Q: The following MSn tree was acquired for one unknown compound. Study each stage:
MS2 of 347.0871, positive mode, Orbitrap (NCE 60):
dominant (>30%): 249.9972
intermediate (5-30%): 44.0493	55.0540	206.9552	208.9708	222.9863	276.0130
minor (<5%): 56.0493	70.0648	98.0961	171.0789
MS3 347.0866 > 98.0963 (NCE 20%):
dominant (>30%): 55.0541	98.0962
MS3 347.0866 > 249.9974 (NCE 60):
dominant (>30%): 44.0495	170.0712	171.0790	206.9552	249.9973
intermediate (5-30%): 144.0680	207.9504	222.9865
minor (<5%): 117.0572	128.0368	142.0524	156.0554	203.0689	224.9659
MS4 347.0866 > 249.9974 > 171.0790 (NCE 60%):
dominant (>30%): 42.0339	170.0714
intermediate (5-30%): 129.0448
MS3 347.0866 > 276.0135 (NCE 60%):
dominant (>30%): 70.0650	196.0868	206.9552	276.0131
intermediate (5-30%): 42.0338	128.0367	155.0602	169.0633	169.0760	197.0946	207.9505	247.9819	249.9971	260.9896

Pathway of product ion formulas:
C16H20BrN4+ -(C10H8BrN3)-> C6H12N+
C16H20BrN4+ -(C6H11N)-> C10H9BrN3+ -(Br)-> C10H9N3+
C16H20BrN4+ -(C4H9N)-> C12H11BrN3+
Adduct: [M+H]+
Formula: C16H19BrN4
Smiles: Brc1ccc2ncnc(N3CCN(C4CCC4)CC3)c2c1
Name: 6-bromo-4-(4-cyclobutylpiperazin-1-yl)quinazoline
